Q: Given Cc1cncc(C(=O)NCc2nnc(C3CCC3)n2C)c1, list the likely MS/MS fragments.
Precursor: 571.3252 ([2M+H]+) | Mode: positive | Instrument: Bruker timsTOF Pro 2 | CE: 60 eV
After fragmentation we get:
150.103 100
258.134 62
122.072 55
120.047 28
149.072 21
257.141 12
138.105 7
92.049 6
121.062 5
CCS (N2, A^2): 238.3
